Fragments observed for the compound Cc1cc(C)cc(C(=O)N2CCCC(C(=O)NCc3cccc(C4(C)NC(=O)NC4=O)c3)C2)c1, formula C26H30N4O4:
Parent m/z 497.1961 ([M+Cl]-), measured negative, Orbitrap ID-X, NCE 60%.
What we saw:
DOMINANT [>30%] at m/z 41.9980	158.0604	175.0869	216.1384	259.1445.
INTERMEDIATE [5-30%] at m/z 98.0607	110.0609	148.0761	174.0918	188.1073	229.1339	349.1913.
MINOR [<5%] at m/z 257.1287.
